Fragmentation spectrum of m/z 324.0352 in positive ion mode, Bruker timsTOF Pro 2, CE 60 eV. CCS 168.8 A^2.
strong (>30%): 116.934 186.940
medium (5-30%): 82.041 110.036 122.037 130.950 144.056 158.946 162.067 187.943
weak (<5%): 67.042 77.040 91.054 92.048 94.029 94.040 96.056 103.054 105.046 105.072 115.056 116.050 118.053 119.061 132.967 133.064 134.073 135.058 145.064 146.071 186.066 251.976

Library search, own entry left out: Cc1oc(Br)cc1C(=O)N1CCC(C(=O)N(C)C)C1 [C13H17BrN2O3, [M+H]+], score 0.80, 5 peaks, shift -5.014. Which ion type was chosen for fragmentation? [M+H]+. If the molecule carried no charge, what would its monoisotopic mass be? 323.0269. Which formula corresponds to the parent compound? C13H14BrN3O2. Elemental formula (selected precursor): C13H15BrN3O2+. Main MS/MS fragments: 186.940 C6H4BrO2+; 158.946 C5H4BrO+; 130.950 C4H4Br+; 116.934 C3H2Br+; 110.036 C4H4N3O+. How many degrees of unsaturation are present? 8. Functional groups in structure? amide; furan; pyrazole; aryl bromide. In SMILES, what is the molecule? N(C(=O)c1cc(Br)oc1C)c1ccnn1C1CCC1.
